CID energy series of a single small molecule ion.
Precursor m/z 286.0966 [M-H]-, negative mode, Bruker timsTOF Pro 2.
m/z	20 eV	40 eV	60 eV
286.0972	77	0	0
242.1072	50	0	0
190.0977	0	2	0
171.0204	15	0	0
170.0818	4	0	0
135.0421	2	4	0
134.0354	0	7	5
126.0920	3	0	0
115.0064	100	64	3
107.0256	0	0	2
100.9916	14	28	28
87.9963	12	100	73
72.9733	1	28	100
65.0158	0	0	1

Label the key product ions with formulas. 242.1072 C11H17ClN3O-; 115.0064 C4H4ClN2-; 100.9916 C3H2ClN2-. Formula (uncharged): C12H18ClN3O3. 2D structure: CC(C)CC(C(=O)O)N(C)C(=O)c1c(Cl)cnn1C.
